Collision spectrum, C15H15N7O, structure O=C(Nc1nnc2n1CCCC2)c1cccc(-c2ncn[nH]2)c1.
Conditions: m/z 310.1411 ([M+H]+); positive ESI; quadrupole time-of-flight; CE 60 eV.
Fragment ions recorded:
<peaks>
<Peak mz="89.0391" height="5" ann="C7H5+"/>
<Peak mz="90.0342" height="34" ann="C6H4N+"/>
<Peak mz="102.0343" height="9" ann="C7H4N+"/>
<Peak mz="116.0495" height="2"/>
<Peak mz="117.0452" height="56"/>
<Peak mz="144.0559" height="100" ann="C8H6N3+"/>
<Peak mz="172.0513" height="7" ann="C9H6N3O+"/>
</peaks>
